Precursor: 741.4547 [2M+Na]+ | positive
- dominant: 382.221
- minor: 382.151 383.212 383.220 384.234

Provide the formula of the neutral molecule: C19H29N5O2
Product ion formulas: 382.221 C19H29N5NaO2+
Instrument: Bruker timsTOF Pro 2
Which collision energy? 40 eV
Collision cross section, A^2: 272.0
